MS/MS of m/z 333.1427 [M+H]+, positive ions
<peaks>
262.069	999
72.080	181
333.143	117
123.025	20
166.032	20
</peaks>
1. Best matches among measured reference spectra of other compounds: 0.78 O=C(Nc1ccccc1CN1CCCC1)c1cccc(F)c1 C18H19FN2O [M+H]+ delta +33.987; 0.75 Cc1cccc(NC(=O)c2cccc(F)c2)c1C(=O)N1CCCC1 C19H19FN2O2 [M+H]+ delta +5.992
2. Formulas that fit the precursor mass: C11H25ClN2O7 (+1.2 ppm), C18H21FN2OS (-1.3 ppm), C9H24N4O7S (-3.5 ppm); 28 CHNOPSFCl formulas within 5 ppm
3. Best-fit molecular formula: C18H21FN2OS
4. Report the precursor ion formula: C18H22FN2OS+
5. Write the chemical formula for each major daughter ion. 262.069 C14H13FNOS+; 72.080 C4H10N+
6. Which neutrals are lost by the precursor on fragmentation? C4H9N (pyrrolidine) to 262.069
7. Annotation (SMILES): Cc1sc(NC(=O)c2ccccc2F)c(CN2CCCC2)c1C
8. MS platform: Orbitrap ID-X
9. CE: 15% (normalized)
